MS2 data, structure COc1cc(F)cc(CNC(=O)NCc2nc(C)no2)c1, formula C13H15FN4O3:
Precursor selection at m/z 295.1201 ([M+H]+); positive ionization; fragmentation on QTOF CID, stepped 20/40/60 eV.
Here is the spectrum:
peak|Peak m/z|RelativeIntensity
1|114.067|999
2|139.057|603
3|109.045|319
4|85.040|238
5|96.037|217
6|124.033|125
7|190.030|55
8|112.991|46
9|165.009|38
10|190.035|38
11|179.094|31
12|83.030|29
13|116.049|24
14|210.130|24
15|145.041|22
Ion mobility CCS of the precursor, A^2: 232.9
